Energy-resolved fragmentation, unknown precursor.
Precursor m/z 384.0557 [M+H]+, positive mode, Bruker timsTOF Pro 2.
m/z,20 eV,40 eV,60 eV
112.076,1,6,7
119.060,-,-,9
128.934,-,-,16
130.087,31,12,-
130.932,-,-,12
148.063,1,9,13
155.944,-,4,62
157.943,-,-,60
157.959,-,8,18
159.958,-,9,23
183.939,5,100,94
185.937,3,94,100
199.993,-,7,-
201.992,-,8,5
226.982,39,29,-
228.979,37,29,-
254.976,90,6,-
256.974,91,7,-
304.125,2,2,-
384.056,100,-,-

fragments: 254.976 C9H8BrN2O2+, 226.982 C8H8BrN2O+, 183.939 C6H3BrNO+, 157.959 C5H5BrN+, 155.944 C5H3BrN+, 148.063 C8H8N2O+, 130.087 C6H12NO2+
formula: C15H18BrN3O4
smiles: O=C(CN(C)C(=O)c1ccncc1Br)N1CCC(C(=O)O)CC1
